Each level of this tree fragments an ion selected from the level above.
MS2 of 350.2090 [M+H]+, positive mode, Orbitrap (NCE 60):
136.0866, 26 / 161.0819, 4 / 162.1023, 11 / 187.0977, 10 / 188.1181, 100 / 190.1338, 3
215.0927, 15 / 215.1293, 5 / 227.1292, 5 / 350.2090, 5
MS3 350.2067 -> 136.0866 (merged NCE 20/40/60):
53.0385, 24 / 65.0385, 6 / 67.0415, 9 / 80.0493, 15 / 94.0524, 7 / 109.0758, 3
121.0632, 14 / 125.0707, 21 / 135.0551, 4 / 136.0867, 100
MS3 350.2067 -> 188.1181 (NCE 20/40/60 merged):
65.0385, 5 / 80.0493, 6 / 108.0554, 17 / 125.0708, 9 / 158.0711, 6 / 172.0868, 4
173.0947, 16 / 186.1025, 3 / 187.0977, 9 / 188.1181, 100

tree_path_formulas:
C19H24N7+ -(C12H14N4)-> C7H10N3+
C19H24N7+ -(C8H10N4)-> C11H14N3+
Q: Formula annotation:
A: C19H23N7
Q: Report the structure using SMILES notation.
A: CCc1cnc(N2CCC(c3nnc4ccc(C5CC5)nn34)CC2)nc1
